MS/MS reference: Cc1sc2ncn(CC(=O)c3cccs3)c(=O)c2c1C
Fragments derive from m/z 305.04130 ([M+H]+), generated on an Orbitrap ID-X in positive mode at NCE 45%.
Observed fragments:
97.01060:767 126.03719:149 154.03207:788 163.03253:999 181.04320:145 193.04314:533 248.02004:401 305.04163:310
